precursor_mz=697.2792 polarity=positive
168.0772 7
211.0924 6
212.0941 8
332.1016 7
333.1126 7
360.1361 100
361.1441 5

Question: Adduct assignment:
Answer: [2M+Na]+
Question: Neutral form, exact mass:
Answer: 337.1460
Question: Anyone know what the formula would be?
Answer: C16H23N3O3S
Question: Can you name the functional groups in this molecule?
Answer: amide, thioether, pyridine
Question: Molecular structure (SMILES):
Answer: CCOc1ncccc1C(=O)N1CSCC1C(=O)N(CC)CC
Question: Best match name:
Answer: 3-(2-ethoxypyridine-3-carbonyl)-N,N-diethyl-1,3-thiazolidine-4-carboxamide
Question: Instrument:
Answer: Bruker timsTOF Pro 2
Question: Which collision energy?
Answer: 60 eV
Question: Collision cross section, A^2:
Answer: 246.0
